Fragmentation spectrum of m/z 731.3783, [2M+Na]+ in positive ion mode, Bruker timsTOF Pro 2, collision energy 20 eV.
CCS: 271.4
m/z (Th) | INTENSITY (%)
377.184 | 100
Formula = C21H26N2O3
Precursor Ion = C42H52N4NaO6+
Fragments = 377.184 C21H26N2NaO3+
